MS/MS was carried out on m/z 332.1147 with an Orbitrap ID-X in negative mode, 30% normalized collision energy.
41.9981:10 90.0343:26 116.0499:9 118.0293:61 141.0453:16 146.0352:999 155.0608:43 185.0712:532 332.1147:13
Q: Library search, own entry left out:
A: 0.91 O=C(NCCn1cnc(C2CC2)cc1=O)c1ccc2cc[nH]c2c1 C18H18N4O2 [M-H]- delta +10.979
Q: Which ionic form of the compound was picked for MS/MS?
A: [M-H]-
Q: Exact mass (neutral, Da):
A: 333.1226
Q: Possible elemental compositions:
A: C18H23NOS2 (-0.4 ppm), C18H15N5O2 (-1.8 ppm), C10H17ClFN9O (-2.7 ppm); 29 CHNOPSFCl formulas within 5 ppm
Q: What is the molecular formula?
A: C18H15N5O2
Q: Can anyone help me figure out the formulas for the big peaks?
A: 185.0712 C11H9N2O-; 155.0608 C10H7N2-
Q: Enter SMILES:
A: O=C(NCCn1nnc2ccccc2c1=O)c1c[nH]c2ccccc12
